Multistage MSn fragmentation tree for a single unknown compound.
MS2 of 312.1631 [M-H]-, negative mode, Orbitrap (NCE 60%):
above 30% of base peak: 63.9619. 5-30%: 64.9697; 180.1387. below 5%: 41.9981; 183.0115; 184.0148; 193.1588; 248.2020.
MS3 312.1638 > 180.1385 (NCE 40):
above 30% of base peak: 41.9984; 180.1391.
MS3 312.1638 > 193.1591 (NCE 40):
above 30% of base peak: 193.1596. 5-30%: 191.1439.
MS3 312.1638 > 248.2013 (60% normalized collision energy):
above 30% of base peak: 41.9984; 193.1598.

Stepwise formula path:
C16H26NO3S- -(C5H8O2S)-> C11H18NO-
C16H26NO3S- -(C3H5NO2S)-> C13H21O-
C16H26NO3S- -(O2S)-> C16H26NO-
Elemental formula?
C16H27NO3S
Q: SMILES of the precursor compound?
O=C(NC1CCS(=O)(=O)CC1)C1CCC2CCCCC2C1
